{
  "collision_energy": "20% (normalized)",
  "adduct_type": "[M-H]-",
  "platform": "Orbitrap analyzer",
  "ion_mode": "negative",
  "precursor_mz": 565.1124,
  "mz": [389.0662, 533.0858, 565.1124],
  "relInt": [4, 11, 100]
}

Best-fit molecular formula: C32H22O10. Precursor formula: C32H21O10-. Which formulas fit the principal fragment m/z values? 533.0858 C31H17O9-. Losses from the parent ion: CH4O (methanol) to 533.0858. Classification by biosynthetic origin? Shikimates and Phenylpropanoids; Flavonoids. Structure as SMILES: COc1ccc(-c2cc(=O)c3c(O)cc(O)c(-c4cc(-c5cc(=O)c6c(O)cc(O)cc6o5)ccc4OC)c3o2)cc1. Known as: Isoginkgetin.
